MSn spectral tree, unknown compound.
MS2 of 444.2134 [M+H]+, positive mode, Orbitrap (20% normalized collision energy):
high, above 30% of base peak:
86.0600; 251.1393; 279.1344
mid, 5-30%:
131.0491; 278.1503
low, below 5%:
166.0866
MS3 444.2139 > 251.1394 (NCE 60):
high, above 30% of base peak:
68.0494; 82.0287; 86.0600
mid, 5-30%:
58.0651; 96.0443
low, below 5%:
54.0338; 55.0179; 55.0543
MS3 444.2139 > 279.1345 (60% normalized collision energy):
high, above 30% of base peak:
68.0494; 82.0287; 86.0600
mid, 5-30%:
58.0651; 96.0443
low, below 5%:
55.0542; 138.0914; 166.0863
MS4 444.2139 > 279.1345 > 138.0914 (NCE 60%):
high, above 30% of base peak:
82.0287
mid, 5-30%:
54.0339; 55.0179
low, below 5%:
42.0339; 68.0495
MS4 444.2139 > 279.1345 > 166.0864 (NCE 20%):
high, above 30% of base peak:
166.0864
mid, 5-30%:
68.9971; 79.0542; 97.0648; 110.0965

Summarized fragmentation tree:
C23H30N3O6+ -(C10H11NO3)-> C13H19N2O3+
C23H30N3O6+ -(C9H11NO2)-> C14H19N2O4+ -(C6H7NO3)-> C8H12NO+
C23H30N3O6+ -(C9H11NO2)-> C14H19N2O4+ -(C5H7NO2)-> C9H12NO2+
Formula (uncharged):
C23H29N3O6
Report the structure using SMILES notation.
Cc1cc(C(C(=O)N2CC(O)CC2C(=O)NC(CC(=O)O)c2ccccc2)C(C)C)on1
Proposed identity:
VHL Ligand 8
